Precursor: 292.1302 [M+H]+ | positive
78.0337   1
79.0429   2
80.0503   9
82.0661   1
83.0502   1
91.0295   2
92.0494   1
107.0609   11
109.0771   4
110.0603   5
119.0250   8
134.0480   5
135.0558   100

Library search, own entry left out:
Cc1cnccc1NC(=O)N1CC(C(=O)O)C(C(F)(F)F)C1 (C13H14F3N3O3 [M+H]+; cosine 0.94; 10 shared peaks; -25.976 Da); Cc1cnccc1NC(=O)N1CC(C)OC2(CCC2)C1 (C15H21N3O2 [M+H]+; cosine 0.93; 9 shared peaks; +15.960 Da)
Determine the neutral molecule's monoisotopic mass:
291.1219
Which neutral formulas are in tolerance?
C14H17N3O4 (+3.5 ppm), C8H19F2N3O6 (-4.4 ppm), C9H18ClN7O2 (+6.4 ppm); 25 CHNOPSFCl formulas within 10 ppm
From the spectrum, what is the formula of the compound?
C14H17N3O4
What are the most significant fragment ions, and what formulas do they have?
135.0558 C7H7N2O+, 107.0609 C6H7N2+, 80.0503 C5H6N+
Canonical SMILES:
Cc1cnccc1NC(=O)N1CC2COCC2(C(=O)O)C1
Which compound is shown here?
rac-(3aR,6aR)-5-[(3-methylpyridin-4-yl)carbamoyl]-hexahydro-1H-furo[3,4-c]pyrrole-3a-carboxylic acid
Instrument:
Bruker timsTOF Pro 2
Which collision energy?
60 eV
